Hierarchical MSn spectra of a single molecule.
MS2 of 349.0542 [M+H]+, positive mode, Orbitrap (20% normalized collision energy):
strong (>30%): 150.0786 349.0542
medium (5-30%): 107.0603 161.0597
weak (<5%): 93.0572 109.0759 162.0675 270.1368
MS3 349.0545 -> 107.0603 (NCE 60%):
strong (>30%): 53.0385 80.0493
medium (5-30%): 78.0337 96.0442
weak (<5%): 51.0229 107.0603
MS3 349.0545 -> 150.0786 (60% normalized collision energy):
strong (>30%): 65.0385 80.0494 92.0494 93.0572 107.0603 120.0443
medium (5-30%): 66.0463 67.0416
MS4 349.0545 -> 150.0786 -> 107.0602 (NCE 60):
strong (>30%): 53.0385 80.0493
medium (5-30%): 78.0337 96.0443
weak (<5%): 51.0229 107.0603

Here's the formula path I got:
C16H18BrN2O2+ -(C10H11BrO2)-> C6H7N2+
C16H18BrN2O2+ -(C8H8BrO)-> C8H10N2O+ -(C2H3O)-> C6H7N2+
Which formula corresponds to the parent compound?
C16H17BrN2O2
Elucidated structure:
Cc1cc(C)c(OCC(=O)NCc2cccnc2)c(Br)c1
Exam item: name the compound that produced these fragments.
2-(2-bromo-4,6-dimethylphenoxy)-N-(pyridin-3-ylmethyl)acetamide
